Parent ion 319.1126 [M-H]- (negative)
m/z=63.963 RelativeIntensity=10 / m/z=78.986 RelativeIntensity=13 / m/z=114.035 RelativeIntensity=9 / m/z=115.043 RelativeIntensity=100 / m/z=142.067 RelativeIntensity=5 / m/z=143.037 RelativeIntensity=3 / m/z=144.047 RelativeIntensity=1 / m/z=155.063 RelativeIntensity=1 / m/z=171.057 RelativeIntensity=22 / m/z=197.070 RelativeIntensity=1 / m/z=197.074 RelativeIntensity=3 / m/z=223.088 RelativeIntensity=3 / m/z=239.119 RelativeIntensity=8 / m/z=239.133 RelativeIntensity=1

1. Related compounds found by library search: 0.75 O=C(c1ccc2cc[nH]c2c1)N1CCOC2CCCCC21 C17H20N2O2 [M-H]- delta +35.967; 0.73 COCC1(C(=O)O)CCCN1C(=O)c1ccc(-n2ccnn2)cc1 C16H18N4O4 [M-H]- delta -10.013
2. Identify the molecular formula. C16H20N2O3S
3. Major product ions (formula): 239.119 C15H15N2O-, 223.088 C14H11N2O-, 171.057 C10H7N2O-, 143.037 C9H5NO-, 115.043 C8H5N-, 114.035 C8H4N-, 78.986 CH3O2S-, 63.963 O2S-
4. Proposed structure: CN(C(=O)c1ccc2[nH]ccc2c1)C1CCCC1S(C)(=O)=O
5. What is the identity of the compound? N-(2-methanesulfonylcyclopentyl)-N-methyl-1H-indole-5-carboxamide
6. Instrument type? Bruker timsTOF Pro 2
7. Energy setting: 60 eV
8. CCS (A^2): 175.8
